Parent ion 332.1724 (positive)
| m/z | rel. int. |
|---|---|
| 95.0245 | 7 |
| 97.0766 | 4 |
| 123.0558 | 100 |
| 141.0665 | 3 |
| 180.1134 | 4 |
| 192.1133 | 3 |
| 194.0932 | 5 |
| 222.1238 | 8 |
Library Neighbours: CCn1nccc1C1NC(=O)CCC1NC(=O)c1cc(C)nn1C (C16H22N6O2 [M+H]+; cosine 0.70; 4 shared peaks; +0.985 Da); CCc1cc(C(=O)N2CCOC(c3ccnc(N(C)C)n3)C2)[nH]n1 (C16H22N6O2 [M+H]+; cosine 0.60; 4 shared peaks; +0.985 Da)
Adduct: [M+H]+
Candidate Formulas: C16H21N5O3 (+2.1 ppm), C11H27FN3O5P (-6.4 ppm), C16H24ClF2N3 (+7.4 ppm), C9H26N5O6P (+9.2 ppm); 35 CHNOPSFCl formulas within 10 ppm
Formula: C16H21N5O3
Smiles: CCn1ccnc1C(=O)N1CC(C)OC(c2nc(C3CC3)no2)C1
Instrument: Bruker timsTOF Pro 2
Collision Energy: 40 eV
Ccs: 173.8
